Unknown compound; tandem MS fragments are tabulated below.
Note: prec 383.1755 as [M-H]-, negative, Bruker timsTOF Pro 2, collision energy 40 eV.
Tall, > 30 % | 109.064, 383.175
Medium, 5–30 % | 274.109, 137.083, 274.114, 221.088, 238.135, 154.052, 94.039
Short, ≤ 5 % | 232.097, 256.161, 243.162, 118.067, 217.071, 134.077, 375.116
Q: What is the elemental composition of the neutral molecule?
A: C20H25ClN6
Q: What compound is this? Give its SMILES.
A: C1c2cnn(-c3ccccc3Cl)c2CC(C)(C)CN1Cc1n[nH]c(CC)n1
